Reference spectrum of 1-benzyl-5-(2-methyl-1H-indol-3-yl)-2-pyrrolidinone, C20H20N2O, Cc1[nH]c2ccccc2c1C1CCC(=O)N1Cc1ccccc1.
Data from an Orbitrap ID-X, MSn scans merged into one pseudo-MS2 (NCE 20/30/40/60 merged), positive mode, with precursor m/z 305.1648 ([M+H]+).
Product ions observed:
DOMINANT (30-100%): [170.0964 91.0540 305.1649 154.0650 198.0913 155.0728]
INTERMEDIATE (5-30%): [128.0620 200.1070 65.0385 129.0697 260.1434 42.0338 153.0697 168.0808 108.0807 222.1279 152.0620 144.0807 158.0964 182.0965]
